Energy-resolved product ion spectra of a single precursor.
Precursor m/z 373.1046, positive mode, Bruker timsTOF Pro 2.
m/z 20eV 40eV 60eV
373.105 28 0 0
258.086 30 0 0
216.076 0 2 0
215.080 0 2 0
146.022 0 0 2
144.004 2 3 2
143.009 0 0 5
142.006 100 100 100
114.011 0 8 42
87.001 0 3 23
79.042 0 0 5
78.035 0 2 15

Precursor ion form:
[M+H]+
Fragment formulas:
142.006 C6H5ClNO+
From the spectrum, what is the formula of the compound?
C16H16ClF3N4O
Identify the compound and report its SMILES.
Cn1cc(Cl)cc1C(=O)N1CCN(c2ccc(C(F)(F)F)cn2)CC1
